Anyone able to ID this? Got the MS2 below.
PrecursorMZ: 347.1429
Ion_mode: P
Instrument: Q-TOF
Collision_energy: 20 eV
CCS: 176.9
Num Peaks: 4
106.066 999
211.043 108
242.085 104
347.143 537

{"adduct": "[M+H]+", "formula": "C18H22N2O3S", "smiles": "CC(c1ccccn1)N(C)S(=O)(=O)c1cccc2c1OC(C)(C)C2"}
